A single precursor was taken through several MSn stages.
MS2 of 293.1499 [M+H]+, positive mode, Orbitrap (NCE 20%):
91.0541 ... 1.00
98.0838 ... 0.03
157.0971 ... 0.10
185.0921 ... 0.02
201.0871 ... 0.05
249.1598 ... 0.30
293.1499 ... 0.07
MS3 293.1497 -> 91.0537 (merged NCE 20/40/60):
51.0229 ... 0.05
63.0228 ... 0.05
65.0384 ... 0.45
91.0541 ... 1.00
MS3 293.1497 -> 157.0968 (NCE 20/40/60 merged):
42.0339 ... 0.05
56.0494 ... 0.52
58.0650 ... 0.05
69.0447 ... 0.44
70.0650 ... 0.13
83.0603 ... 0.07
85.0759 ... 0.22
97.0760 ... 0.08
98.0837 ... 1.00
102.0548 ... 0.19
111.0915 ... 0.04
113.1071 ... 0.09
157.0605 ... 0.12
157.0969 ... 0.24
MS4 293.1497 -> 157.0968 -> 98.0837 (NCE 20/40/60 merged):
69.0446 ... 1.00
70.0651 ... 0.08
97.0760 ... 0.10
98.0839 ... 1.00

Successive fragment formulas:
C15H21N2O4+ -(C8H14N2O4)-> C7H7+
C15H21N2O4+ -(C8H8O2)-> C7H13N2O2+ -(C2H3O2)-> C5H10N2+
Molecular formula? C15H20N2O4. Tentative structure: O=C(O)CN1CCCN(C(=O)OCc2ccccc2)CC1.
